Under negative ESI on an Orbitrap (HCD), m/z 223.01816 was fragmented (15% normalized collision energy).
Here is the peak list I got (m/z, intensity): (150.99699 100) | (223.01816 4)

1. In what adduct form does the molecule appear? [M-H]-
2. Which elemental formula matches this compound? C9H8N2O3S
3. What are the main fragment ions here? 150.99699 C6H3N2OS-
4. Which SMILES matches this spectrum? O=C(O)CCn1cnc2ccsc2c1=O
